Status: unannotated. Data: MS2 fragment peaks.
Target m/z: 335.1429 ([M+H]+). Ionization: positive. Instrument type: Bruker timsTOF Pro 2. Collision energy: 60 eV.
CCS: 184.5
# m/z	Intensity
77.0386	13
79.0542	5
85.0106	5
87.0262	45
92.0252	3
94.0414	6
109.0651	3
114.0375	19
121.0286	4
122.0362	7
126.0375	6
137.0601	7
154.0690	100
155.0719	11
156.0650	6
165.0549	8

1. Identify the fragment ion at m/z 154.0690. C8H12NS+
2. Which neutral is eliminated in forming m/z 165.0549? C8H14N2S
3. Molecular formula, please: C17H22N2O3S
4. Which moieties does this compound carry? amide; methoxy; benzene ring; thiazole
5. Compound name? N-[2-(4,5-dimethyl-1,3-thiazol-2-yl)propan-2-yl]-3,4-dimethoxybenzamide
6. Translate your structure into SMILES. COc1ccc(C(=O)NC(C)(C)c2nc(C)c(C)s2)cc1OC
